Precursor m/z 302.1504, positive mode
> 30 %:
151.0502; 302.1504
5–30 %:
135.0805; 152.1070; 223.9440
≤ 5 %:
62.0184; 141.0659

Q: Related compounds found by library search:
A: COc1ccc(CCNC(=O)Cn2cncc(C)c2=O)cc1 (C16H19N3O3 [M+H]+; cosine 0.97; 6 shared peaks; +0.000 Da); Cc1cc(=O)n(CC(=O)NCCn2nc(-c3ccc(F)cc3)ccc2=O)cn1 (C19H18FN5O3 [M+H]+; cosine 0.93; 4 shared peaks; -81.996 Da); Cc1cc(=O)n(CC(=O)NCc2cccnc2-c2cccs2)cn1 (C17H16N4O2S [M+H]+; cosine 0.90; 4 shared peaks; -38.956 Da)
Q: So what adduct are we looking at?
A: [M+H]+
Q: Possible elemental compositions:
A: C9H25ClN5O2P (-1.0 ppm), C16H19N3O3 (+1.6 ppm), C12H23F3NO2P (+4.2 ppm); 15 CHNOPSFCl formulas within 5 ppm
Q: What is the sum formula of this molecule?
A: C16H19N3O3
Q: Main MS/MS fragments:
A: 152.1070 C9H14NO+, 151.0502 C7H7N2O2+, 135.0805 C9H11O+
Q: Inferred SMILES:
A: Cc1cc(=O)n(CC(=O)NCCc2ccccc2OC)cn1
Q: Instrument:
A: Orbitrap ID-X
Q: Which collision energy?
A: NCE 20
